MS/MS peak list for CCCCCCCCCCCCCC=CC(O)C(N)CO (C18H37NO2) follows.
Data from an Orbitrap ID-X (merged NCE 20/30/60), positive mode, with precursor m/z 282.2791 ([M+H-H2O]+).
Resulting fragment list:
peak_mz|rel. int. [%]|Annotation
41.0385|10|C3H5+
43.0541|7|C3H7+
55.0541|43|C4H7+
56.0493|27|C3H6N+
57.0697|12|C4H9+
67.0540|22|C5H7+
69.0696|16|C5H9+
79.0540|9|C6H7+
81.0696|15|C6H9+
82.0648|8|C5H8N+
83.0852|13|C6H11+
93.0697|7|C7H9+
95.0852|13|C7H11+
97.1009|7|C7H13+
109.1008|7|C8H13+
134.0963|6|
252.2688|19|C17H34N+
264.2687|12|C18H34N+
282.2797|100|C18H36NO+
